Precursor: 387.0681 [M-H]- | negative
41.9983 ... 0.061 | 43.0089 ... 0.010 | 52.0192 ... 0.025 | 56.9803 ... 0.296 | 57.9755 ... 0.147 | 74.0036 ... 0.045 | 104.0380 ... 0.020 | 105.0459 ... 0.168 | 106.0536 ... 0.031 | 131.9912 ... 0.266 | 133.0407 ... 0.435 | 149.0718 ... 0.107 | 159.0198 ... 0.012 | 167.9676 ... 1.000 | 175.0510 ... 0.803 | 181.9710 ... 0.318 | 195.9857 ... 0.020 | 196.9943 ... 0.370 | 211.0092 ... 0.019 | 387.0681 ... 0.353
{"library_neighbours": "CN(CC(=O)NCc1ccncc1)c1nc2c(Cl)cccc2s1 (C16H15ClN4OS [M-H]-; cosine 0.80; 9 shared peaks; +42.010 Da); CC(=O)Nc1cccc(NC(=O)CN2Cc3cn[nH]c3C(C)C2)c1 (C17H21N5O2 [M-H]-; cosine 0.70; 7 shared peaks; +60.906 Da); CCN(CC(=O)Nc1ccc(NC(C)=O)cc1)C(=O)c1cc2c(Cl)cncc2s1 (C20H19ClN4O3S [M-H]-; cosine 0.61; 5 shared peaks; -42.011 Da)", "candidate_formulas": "C18H17ClN4O2S (-1.8 ppm), C11H14ClFN10OS (+2.2 ppm), C19H18ClN2O3P (+2.6 ppm), C18H14ClFN4O3 (+3.9 ppm); 99 CHNOPSFCl formulas within 5 ppm", "formula": "C18H17ClN4O2S", "fragments": "175.0510 C9H7N2O2-; 167.9676 C7H3ClNS-; 133.0407 C7H5N2O-", "smiles": "CC(=O)Nc1ccc(NC(=O)CN(C)c2nc3c(Cl)cccc3s2)cc1", "instrument": "Orbitrap ID-X, MSn scans merged into one pseudo-MS2", "collision_energy": "merged NCE 20/40/45/60"}
